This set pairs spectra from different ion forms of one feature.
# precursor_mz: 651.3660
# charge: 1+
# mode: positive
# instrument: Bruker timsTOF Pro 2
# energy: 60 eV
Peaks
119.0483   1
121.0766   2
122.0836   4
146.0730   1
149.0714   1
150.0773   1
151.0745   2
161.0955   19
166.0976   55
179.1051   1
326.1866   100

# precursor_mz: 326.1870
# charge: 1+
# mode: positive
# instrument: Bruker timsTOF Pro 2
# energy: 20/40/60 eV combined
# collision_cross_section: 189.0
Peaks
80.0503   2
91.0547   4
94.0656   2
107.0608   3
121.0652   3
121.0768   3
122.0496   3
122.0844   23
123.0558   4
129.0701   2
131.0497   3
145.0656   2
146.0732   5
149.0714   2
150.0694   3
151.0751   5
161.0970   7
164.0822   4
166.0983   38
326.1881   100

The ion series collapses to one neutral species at 325.1794 from 651.3660 as [2M+H]+, 325.1797 from 326.1870 as [M+H]+.
Q: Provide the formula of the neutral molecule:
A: C19H23N3O2
Q: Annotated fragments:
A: from the [M+H]+ precursor, 166.0983 C8H12N3O+; 161.0970 C11H13O+; 146.0732 C8H8N3+; 123.0558 C6H7N2O+; 122.0844 C7H10N2+
Q: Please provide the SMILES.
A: COc1ccc(C(NC(=O)c2ccnc(N(C)C)c2)C2CC2)cc1
